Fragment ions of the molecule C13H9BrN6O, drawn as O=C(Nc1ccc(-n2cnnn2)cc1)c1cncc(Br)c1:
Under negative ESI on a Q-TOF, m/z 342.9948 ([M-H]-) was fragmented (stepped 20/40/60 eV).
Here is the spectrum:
78.920 | 73 / 115.031 | 3 / 130.041 | 2 / 131.050 | 10 / 155.945 | 9 / 158.036 | 100 / 287.978 | 8 / 314.989 | 54 / 342.995 | 13
